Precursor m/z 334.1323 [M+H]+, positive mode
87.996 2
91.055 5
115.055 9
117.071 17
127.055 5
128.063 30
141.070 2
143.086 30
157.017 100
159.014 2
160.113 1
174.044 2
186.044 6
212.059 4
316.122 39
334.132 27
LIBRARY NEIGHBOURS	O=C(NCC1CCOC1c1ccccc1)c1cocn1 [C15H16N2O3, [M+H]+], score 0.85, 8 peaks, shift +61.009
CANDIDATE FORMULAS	C17H20ClN3O2 (+1.9 ppm), C13H18F3N5S (+4.6 ppm), C12H20ClF4N3O (+5.8 ppm), C12H26ClFNO4P (-6.5 ppm), C13H24N3O3PS (-7.7 ppm); 59 CHNOPSFCl formulas within 10 ppm
FORMULA	C17H20ClN3O2
PRECURSOR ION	C17H21ClN3O2+
SMILES	Cc1c(Cl)c(C(=O)NCC2CCC(c3ccccc3)O2)nn1C
INSTRUMENT	Bruker timsTOF Pro 2
COLLISION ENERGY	20/40/60 eV combined
CCS	177.1
